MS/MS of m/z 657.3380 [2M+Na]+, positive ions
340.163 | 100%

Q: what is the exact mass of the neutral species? 317.1739
Anyone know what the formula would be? C17H23N3O3
Which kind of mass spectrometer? Bruker timsTOF Pro 2
Energy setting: 20/40/60 eV combined
Collision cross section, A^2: 250.4
